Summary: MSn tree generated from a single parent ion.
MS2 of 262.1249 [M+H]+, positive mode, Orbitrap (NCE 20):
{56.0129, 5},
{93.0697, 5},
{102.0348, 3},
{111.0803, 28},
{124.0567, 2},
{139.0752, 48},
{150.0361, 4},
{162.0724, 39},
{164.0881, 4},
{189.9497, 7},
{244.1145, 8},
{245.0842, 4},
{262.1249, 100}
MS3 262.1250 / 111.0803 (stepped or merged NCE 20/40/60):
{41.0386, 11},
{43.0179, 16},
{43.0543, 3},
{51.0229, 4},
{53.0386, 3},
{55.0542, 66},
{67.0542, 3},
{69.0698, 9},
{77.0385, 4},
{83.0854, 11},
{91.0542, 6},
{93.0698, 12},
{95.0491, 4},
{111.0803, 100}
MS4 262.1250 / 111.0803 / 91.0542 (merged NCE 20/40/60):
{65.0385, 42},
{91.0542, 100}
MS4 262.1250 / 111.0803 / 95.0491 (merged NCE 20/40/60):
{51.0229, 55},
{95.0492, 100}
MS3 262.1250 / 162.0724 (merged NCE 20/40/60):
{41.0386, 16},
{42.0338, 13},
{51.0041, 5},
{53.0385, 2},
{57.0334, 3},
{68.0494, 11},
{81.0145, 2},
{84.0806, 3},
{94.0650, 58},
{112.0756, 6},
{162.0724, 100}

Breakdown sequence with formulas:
C12H18F2NO3+, minus C5H7F2NO2 gives C7H11O+, minus H4O gives C7H7+
C12H18F2NO3+, minus C5H7F2NO2 gives C7H11O+, minus CH4 gives C6H7O+
C12H18F2NO3+, minus C5H8O2 gives C7H10F2NO+
FORMULA: C12H17F2NO3
SMILES: CC1(C)OCC2CC21C(=O)N1CC(OC(F)F)C1
